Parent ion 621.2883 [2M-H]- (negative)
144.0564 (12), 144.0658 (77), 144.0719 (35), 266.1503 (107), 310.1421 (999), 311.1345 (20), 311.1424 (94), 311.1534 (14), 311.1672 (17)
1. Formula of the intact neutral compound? C14H21N3O5
2. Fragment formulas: 310.1421 C14H20N3O5-; 266.1503 C13H20N3O3-; 144.0658 C6H10NO3-
3. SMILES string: Cc1nn(C)c(C)c1OCC(=O)N1CCOCC1CC(=O)O
4. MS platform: Bruker timsTOF Pro 2
5. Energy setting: stepped 20/40/60 eV
6. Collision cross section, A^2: 238.6
